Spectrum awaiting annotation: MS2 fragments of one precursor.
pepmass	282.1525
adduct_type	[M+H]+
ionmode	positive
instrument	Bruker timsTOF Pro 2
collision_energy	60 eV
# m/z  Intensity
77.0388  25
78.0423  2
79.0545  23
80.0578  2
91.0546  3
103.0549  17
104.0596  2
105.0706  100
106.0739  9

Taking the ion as [M+H]+, the neutral mass is 282.1525 - 1.0073 = 281.1452 Da.
Candidates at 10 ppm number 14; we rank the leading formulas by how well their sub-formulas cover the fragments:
C13H17F2N5 +0.1 ppm, 92%
C15H23NO2S +1.0 ppm, 92%
C15H20FNO3 +8.9 ppm, 92%
On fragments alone C15H23NO2S and C13H17F2N5 are a draw. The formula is C15H23NO2S (+1.0 ppm, RDBE 5).
Candidate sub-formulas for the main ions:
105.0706 C8H9+, loss of C7H15NO2S
103.0549 C8H7+, loss of C7H17NO2S
79.0545 C6H7+, loss of C9H17NO2S
77.0388 C6H5+, loss of C9H19NO2S; phenyl
The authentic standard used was 2-({[1-(2-methylphenyl)propan-2-yl]amino}methyl)-1lambda6-thiolane-1,1-dione, C15H23NO2S, SMILES O=S1(=O)CCCC1CNC(C)Cc1ccccc1C.
